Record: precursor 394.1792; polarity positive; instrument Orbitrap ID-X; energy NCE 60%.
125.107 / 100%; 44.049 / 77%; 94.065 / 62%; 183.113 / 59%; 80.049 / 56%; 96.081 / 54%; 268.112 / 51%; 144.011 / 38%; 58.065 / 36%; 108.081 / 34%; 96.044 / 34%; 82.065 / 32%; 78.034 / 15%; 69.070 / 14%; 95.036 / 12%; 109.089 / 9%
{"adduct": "[M+H]+", "neutral_mass": "393.1722", "formula": "C19H27N3O4S", "precursor_ion": "C19H28N3O4S+", "groups": "amide; sulfonamide; pyridine; pyrrolidine", "smiles": "C12CN(C(=O)COC3CCCC3)CC1(C)CN(S(=O)(=O)c1cccnc1)C2"}
